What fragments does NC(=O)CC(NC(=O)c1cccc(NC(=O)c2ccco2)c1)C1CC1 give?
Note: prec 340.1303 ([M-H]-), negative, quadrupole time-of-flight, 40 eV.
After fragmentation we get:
LARGE, >30%:
161.0355 [C8H5N2O2-]	281.0922 [C16H13N2O3-]
MEDIUM, 5-30%:
67.0199 [C4H3O-]	118.0286 [C7H4NO-]	160.0394	213.0647 [C12H9N2O2-]	229.0592 [C12H9N2O3-]
SMALL, <5%:
136.0400 [C7H6NO2-]	143.0252 [C8H3N2O-]	186.0568 [C11H8NO2-]	198.0426 [C11H6N2O2-]
